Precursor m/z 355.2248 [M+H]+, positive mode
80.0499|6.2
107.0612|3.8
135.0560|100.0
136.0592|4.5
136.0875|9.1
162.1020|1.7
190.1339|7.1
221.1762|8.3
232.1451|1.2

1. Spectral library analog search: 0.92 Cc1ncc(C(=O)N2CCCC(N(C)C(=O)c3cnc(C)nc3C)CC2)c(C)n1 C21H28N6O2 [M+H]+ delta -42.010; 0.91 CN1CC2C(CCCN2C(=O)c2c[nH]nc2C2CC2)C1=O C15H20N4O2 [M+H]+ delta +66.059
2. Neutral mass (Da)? 354.2168
3. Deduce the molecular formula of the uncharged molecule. C19H26N6O
4. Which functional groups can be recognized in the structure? amide; pyridine; piperidine; pyrimidine
5. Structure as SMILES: Cc1cc(N2CCC(N(C)C(=O)c3ccc(NC)nc3)CC2)nc(C)n1
6. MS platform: Bruker timsTOF Pro 2
7. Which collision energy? 40 eV
8. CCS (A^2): 196.7
